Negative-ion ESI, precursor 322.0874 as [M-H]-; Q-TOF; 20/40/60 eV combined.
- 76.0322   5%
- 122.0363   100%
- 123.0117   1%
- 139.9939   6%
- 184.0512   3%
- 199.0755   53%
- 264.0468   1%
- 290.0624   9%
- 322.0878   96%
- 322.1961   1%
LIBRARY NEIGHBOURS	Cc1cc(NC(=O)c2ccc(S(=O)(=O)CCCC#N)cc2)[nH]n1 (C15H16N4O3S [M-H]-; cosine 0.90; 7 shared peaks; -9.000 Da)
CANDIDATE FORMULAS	C14H17N3O4S (+2.2 ppm), C14H18ClN5S (-7.6 ppm), C14H14FN3O5 (+9.1 ppm); 65 CHNOPSFCl formulas within 10 ppm
FORMULA	C14H17N3O4S
SMILES	COCCS(=O)(=O)c1ccc(C(=O)Nc2cc(C)n[nH]2)cc1
